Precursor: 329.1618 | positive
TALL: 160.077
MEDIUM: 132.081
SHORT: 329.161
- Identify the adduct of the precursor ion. [M+H]+
- Neutral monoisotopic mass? 328.1535
- Possible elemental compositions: C15H25N2O4P (-2.0 ppm), C17H20N4O3 (+3.0 ppm), C13H24F3N2O2P (+5.4 ppm), C12H26F2N4S2 (-6.6 ppm), C10H17FN10O2 (+7.7 ppm); 42 CHNOPSFCl formulas within 10 ppm
- Which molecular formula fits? C17H20N4O3
- Formula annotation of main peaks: 160.077 C10H10NO+, 132.081 C9H10N+
- Which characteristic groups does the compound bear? amide; alcohol; aniline nitrogen; benzene ring; pyrrolidine
- Candidate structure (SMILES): Cc1noc(C2CC(O)CN2C(=O)c2ccc3c(c2)N(C)CC3)n1
- Instrument: Bruker timsTOF Pro 2
- CE: 20 eV
- CCS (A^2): 178.3
